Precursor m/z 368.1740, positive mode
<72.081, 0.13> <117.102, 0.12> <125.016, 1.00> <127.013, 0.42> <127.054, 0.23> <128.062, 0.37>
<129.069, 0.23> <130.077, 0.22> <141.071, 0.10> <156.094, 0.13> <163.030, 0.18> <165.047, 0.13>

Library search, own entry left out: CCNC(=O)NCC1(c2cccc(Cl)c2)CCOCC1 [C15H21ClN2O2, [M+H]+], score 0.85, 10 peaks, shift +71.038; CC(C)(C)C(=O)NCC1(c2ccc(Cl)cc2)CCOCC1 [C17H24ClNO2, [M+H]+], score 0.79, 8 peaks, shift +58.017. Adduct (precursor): [M+H]+. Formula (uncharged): C18H26ClN3O3. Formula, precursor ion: C18H27ClN3O3+. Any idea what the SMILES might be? CCNC(=O)C(C)NC(=O)NCC1(c2cccc(Cl)c2)CCOCC1. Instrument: Bruker timsTOF Pro 2. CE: 60 eV. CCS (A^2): 184.1.
